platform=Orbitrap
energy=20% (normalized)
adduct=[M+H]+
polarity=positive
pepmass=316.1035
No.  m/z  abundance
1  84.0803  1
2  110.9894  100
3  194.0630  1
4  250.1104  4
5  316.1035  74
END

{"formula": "C14H21NO3S2", "fragments": "110.9894 C5H3OS+", "smiles": "CC(C)CS(=O)(=O)C1CCCN(C(=O)c2ccsc2)C1"}
